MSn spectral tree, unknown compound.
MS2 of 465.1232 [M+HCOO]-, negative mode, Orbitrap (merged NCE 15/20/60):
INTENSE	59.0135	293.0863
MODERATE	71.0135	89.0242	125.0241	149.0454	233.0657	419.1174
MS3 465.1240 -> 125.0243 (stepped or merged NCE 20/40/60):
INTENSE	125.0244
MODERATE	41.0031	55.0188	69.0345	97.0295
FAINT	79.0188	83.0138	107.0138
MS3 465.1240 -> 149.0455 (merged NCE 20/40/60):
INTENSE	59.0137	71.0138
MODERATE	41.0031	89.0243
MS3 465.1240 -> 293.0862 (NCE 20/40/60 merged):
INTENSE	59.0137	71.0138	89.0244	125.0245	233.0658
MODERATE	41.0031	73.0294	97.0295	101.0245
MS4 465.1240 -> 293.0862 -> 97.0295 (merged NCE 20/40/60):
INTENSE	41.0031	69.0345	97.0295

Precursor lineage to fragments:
C18H25O14- -(C12H20O11)-> C6H5O3-
C18H25O14- -(C13H16O9)-> C5H9O5-
C18H25O14- -(C7H8O5)-> C11H17O9- -(C6H12O7)-> C5H5O2-
Question: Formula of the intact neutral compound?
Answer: C17H24O12
Question: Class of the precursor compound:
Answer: Carbohydrates and carbohydrate conjugates
Question: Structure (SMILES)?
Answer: Cc1occc(=O)c1OC1OC(COC2OCC(O)(CO)C2O)C(O)C(O)C1O
